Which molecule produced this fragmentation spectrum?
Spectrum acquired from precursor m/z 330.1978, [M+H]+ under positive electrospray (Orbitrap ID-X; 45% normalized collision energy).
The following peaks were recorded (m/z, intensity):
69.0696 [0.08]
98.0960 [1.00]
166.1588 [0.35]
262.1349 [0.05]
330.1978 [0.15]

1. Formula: C19H24FN3O
2. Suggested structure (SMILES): O=c1c2ccc(F)cc2ncn1CC1CCN(C2CCCC2)CC1
